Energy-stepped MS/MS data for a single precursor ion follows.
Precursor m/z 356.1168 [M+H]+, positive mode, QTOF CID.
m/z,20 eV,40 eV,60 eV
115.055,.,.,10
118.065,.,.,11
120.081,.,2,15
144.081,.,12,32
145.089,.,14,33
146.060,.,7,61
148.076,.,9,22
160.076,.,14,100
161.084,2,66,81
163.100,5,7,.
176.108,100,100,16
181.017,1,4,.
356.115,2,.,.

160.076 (C10H10NO+) becomes the base peak at high energy, while 176.108 (C11H14NO+) holds that role at low energy.
{"fragments": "176.108 C11H14NO+; 160.076 C10H10NO+; 148.076 C9H10NO+; 146.060 C9H8NO+; 145.089 C10H11N+; 144.081 C10H10N+; 120.081 C8H10N+; 118.065 C8H8N+", "formula": "C19H18ClN3O2", "smiles": "COc1ccc2c(c1NCc1nnc(-c3ccccc3Cl)o1)CCC2", "name": "N-{[5-(2-chlorophenyl)-1,3,4-oxadiazol-2-yl]methyl}-5-methoxy-2,3-dihydro-1H-inden-4-amine"}
